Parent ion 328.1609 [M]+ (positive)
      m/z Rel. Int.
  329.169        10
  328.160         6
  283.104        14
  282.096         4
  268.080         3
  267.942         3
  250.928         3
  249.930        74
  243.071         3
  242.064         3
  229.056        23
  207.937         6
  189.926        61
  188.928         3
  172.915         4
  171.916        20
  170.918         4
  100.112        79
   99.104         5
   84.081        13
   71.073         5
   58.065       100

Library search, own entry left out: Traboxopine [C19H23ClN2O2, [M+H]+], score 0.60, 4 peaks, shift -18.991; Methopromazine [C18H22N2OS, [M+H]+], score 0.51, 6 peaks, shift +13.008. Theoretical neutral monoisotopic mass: 328.1609. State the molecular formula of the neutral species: C19H24N2OS. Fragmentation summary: 283.104 C17H17NOS+; 229.056 C13H11NOS+; 100.112 C6H14N+; 84.081 C5H10N+; 58.065 C3H8N+. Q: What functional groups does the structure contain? methoxy; tertiary amine; aniline nitrogen; benzene ring. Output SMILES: COc1ccc2c(c1)N(CC(C)CN(C)C)c1ccccc1S2. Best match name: Levomepromazine. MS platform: Orbitrap ID-X. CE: 20% (normalized).
